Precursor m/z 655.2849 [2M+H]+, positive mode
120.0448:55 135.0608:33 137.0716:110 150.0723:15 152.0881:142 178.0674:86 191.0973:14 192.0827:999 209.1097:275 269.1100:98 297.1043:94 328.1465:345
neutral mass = 327.1383
formula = C18H18FN3O2
groups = amide, lactam, benzene ring, pyridine, aryl fluoride
smiles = O=C1CC(NC(=O)Cc2cccnc2)C(c2ccc(F)cc2)N1C
instrument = Bruker timsTOF Pro 2
collision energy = 60 eV
ccs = 250.7
